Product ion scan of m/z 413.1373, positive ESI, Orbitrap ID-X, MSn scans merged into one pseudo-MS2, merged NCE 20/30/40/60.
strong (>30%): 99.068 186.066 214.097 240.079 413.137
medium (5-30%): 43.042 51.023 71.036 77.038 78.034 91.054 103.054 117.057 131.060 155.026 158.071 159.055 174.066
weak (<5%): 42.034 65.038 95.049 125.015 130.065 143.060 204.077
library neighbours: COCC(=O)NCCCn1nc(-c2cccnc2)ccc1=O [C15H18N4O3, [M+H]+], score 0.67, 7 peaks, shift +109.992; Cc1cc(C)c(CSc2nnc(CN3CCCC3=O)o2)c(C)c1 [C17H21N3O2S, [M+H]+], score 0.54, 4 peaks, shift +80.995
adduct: [M+H]+
candidate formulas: C21H21ClN4O3 (-0.5 ppm), C11H19ClF2N10O3 (+0.5 ppm), C13H25ClN6O5S (+1.1 ppm), C11H22Cl2F4N8 (+4.8 ppm), C21H23F3O3S (-4.8 ppm); 104 CHNOPSFCl formulas within 5 ppm
formula: C21H21ClN4O3
precursor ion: C21H22ClN4O3+
diagnostic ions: 77.038 = phenyl
smiles: c1(Cl)ccc(OCC(=O)NCCCn2nc(-c3ccncc3)ccc2=O)cc1C
